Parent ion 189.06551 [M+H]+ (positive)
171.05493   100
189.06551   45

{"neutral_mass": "188.0586", "candidate_formulas": "C7H12ClF3 (+1.4 ppm), C10H8N2O2 (-1.8 ppm), C5H9ClN6 (+2.7 ppm)", "formula": "C10H8N2O2", "precursor_ion": "C10H9N2O2+", "fragments": "171.05493 C10H7N2O+", "neutral_losses": "H2O (water) to 171.05493", "smiles": "c1[nH]ncc1-c1ccccc1C(=O)O", "name": "2-(1H-pyrazol-4-yl)benzoic acid", "instrument": "Orbitrap ID-X", "collision_energy": "NCE 20%"}
